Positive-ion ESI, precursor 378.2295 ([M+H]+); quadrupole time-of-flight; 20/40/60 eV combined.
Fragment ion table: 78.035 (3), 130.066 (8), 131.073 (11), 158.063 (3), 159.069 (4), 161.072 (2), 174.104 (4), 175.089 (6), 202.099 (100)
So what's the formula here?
C22H27N5O
What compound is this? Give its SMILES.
Cc1cccc(N2CCN(Cc3c(C)nn(C)c3Oc3cccnc3)CC2)c1
